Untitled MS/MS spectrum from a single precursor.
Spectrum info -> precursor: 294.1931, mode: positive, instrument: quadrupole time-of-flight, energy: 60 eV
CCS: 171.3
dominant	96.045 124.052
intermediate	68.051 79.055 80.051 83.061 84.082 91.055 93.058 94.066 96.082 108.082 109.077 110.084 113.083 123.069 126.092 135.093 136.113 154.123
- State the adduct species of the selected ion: [M+H]+
- So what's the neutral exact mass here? 293.1852
- State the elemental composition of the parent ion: C14H24N5O2+
- Which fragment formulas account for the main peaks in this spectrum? 126.092 C7H12NO+; 124.052 C5H6N3O+; 109.077 C6H9N2+; 108.082 C7H10N+; 96.045 C5H6NO+
- How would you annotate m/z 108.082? C7H10N+
- Neutral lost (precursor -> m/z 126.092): C7H12N4O
- Give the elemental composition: C14H23N5O2
- What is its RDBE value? 6
- Substructure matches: amide; alcohol; tertiary amine; pyrrolidine
- Proposed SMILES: Cc1c(C(=O)NC2CCCC2N2CCC(O)C2)nnn1C
